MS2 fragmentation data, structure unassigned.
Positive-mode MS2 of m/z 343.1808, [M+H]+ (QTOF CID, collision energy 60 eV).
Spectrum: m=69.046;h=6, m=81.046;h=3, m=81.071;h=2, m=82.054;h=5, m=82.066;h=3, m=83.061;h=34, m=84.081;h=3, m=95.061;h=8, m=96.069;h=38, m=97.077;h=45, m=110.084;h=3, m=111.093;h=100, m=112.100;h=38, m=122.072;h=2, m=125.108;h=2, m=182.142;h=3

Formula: C15H26N4O3S
Smiles: CCN1CCN(S(=O)(=O)CCC2CCCO2)CC1c1ncc[nH]1
